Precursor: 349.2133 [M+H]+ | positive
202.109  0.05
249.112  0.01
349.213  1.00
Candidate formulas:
C12H25F5N6 (-0.2 ppm), C20H24N6 (-0.6 ppm), C19H34ClFS (+1.9 ppm), C9H27ClF2N10 (-4.7 ppm); 15 CHNOPSFCl formulas within 5 ppm
Deduce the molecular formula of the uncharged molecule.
C20H24N6
What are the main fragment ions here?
202.109 C10H12N5+
Rings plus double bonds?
12
Functional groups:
tertiary amine, benzene ring, piperazine, imidazole, pyrimidine
Q: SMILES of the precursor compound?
Cc1nccn1-c1cc(N2CCN(CCc3ccccc3)CC2)ncn1
Instrument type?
Orbitrap ID-X
CE:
NCE 20%
